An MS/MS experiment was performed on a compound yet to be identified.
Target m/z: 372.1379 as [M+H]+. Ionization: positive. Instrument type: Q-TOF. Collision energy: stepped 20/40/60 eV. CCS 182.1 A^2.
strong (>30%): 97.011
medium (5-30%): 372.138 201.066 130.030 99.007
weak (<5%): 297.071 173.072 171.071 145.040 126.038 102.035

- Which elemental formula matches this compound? C19H21N3O3S
- Identify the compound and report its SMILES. c12ccccc1c(C(=O)N(CCOC)Cc1cccs1)nn(CC)c2=O
